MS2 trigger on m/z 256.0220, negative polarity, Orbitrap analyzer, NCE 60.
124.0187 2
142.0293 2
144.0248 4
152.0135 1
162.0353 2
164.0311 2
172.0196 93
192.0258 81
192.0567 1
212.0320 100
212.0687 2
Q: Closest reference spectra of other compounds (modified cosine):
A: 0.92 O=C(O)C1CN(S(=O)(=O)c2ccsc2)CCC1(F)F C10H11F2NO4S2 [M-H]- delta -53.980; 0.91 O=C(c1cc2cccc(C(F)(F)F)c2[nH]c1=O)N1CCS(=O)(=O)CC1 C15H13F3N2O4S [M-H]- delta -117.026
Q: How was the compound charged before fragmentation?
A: [M-H]-
Q: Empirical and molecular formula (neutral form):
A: C11H6F3NO3
Q: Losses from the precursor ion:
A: CO2 (carbon dioxide) to 212.0320
Q: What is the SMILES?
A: FC(F)(F)c1cccc2c(=O)c(C(=O)O)c[nH]c12
